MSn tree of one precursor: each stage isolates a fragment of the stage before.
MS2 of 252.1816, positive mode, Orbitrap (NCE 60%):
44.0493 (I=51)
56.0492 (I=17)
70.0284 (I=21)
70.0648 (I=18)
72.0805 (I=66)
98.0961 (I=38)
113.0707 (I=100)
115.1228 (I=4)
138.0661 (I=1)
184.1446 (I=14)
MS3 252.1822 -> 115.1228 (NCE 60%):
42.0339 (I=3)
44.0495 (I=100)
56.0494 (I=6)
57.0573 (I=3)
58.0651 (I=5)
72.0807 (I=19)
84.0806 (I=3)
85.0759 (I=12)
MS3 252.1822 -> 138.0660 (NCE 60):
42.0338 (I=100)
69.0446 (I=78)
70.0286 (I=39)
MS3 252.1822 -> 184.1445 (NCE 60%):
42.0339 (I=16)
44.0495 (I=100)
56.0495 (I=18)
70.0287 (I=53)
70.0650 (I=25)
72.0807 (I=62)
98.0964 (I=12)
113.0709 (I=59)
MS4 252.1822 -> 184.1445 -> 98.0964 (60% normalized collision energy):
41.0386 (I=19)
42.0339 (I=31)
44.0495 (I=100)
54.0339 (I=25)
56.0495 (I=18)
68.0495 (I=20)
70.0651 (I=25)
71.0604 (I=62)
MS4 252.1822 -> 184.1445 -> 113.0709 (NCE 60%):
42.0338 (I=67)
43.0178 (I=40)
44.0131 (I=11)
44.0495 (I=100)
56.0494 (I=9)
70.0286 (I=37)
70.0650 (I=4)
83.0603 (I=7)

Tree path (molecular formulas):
C12H22N5O+ -(C6H7N3O)-> C6H15N2+
C12H22N5O+ -(C6H14N2)-> C6H8N3O+
C12H22N5O+ -(C3H4N2)-> C9H18N3O+ -(C3H6N2O)-> C6H12N+
C12H22N5O+ -(C3H4N2)-> C9H18N3O+ -(C4H9N)-> C5H9N2O+
{"adduct": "[M+H]+", "formula": "C12H21N5O", "smiles": "CCN1CCN(C(=O)NCCn2ccnc2)CC1"}
